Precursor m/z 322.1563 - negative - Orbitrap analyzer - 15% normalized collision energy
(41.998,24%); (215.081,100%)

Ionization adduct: [M-H]-
Formula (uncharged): C19H21N3O2
Proposed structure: Cc1ccccc1NC(=O)NCC(O)c1ccc2c(ccn2C)c1
